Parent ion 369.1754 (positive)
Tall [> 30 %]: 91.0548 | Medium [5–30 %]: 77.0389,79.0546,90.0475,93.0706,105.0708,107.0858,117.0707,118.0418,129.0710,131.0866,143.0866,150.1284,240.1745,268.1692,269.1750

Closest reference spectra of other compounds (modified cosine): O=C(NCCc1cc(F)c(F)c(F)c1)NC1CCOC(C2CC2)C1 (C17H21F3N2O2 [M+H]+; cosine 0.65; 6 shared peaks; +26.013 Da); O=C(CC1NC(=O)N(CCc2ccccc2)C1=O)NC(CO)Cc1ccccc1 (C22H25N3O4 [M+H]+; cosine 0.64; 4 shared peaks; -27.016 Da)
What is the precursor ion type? [M+H]+
Formulas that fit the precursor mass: C21H30Cl2O (+2.0 ppm), C12H26ClFN8S (+2.0 ppm), C20H24N4OS (+2.8 ppm), C16H26F2O7 (+9.4 ppm); 70 CHNOPSFCl formulas within 10 ppm
What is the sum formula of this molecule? C20H24N4OS
Elucidated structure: O=C(c1ccc(CSc2nnc[nH]2)cc1)N1CC2CC3CC(C2)CC1C3
Instrument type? Bruker timsTOF Pro 2
Collision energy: 60 eV
CCS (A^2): 191.4
